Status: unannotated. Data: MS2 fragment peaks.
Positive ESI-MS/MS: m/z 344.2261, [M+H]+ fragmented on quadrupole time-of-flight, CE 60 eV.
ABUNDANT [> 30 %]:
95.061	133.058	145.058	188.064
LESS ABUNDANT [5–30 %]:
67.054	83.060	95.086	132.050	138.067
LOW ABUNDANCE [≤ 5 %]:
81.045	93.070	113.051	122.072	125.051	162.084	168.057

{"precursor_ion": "C16H28F2N5O+", "formula": "C16H27F2N5O", "groups": "tertiary amine; urea; imidazole", "name": "3-{2-[1-(difluoromethyl)-1H-imidazol-2-yl]ethyl}-1-{[1-(dimethylamino)cyclohexyl]methyl}urea", "smiles": "C1CCCC(CNC(=O)NCCc2nccn2C(F)F)(N(C)C)C1"}
